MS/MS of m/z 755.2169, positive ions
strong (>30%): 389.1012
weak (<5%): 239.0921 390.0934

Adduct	[2M+Na]+
Formula	C19H15FN4O3
Rdbe	14
Instrument	Bruker timsTOF Pro 2
Collision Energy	60 eV
Ccs	273.4
